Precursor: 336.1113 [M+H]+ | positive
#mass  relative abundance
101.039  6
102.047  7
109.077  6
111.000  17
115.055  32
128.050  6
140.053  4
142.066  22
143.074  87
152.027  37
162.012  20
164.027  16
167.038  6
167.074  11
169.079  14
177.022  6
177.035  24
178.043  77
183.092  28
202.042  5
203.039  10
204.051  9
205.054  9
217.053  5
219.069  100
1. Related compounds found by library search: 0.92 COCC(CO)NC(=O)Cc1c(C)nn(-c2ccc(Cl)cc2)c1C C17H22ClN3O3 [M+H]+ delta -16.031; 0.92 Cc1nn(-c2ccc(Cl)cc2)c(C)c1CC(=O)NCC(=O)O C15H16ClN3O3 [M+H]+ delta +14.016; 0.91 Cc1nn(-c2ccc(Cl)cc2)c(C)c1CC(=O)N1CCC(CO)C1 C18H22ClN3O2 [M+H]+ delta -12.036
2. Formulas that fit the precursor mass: C16H18ClN3O3 (+1.1 ppm), C13H19ClFN3O4 (-2.4 ppm), C14H17N5O3S (-3.5 ppm); 72 CHNOPSFCl formulas within 10 ppm
3. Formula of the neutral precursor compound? C16H18ClN3O3
4. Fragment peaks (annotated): 219.069 C12H12ClN2+, 183.092 C12H11N2+, 111.000 C6H4Cl+
5. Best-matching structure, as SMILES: O=C(O)C(C)NC(=O)Cc1c(C)nn(-c2ccc(Cl)cc2)c1C
6. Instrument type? Bruker timsTOF Pro 2
7. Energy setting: 60 eV
8. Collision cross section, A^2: 183.9
